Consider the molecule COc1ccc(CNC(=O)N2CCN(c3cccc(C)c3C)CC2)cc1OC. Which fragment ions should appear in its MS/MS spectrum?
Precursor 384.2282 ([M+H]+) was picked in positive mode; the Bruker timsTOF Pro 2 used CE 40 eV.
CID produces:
107.049:4 133.089:10 146.097:6 148.113:40 151.076:88 189.139:5 191.155:100 217.134:22
